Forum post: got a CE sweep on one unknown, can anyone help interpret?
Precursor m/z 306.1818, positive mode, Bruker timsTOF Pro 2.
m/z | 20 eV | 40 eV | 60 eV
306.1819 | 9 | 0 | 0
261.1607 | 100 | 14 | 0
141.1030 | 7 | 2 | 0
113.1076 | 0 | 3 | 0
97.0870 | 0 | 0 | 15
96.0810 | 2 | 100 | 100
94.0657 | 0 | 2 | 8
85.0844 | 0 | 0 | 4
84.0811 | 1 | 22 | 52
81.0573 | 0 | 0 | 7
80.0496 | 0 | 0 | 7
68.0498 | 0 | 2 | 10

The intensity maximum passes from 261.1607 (C15H21N2O2+) at low energy to 96.0810 (C6H10N+) at high energy.
1. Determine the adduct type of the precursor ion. [M+H]+
2. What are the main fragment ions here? 261.1607 C15H21N2O2+; 96.0810 C6H10N+; 84.0811 C5H10N+; 68.0498 C4H6N+
3. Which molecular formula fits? C16H23N3O3
4. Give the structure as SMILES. NC(=O)C1CCCCN1CC(=O)NCCOc1ccccc1
